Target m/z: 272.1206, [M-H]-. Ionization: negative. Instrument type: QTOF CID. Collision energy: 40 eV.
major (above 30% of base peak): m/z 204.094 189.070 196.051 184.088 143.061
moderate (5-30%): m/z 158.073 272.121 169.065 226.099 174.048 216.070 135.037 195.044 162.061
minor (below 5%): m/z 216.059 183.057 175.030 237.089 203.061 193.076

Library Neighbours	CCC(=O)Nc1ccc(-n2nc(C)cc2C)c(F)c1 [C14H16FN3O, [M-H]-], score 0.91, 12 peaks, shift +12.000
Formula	C15H16FN3O
Precursor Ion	C15H15FN3O-
Groups	amide; benzene ring; pyrazole; aryl fluoride
Smiles	Cc1cc(C)n(-c2ccc(NC(=O)C3CC3)cc2F)n1
